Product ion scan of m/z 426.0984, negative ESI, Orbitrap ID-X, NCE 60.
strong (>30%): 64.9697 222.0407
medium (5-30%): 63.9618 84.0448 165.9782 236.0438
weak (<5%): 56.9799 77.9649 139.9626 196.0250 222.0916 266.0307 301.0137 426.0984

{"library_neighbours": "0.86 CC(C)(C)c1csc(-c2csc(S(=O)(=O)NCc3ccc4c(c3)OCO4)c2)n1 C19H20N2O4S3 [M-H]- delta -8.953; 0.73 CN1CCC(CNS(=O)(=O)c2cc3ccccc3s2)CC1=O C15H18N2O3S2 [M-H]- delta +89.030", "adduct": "[M-H]-", "formula": "C18H25N3O3S3", "fragments": "222.0407 C11H12NS2-, 84.0448 C4H6NO-, 77.9649 NO2S-, 64.9697 HO2S-, 63.9618 O2S-", "smiles": "N(CCCN1CCCC1=O)S(=O)(=O)c1cc(-c2nc(C(C)(C)C)cs2)cs1"}
